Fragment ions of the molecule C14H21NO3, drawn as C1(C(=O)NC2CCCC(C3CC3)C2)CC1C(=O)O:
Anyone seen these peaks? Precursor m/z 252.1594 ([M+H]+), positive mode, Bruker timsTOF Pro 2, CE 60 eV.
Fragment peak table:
70.0293 | 5
77.0392 | 33
79.0546 | 100
81.0707 | 90
84.0445 | 8
85.0302 | 3
93.0717 | 4
94.0294 | 7
95.0867 | 5
112.0395 | 15
112.0507 | 3
113.0238 | 11
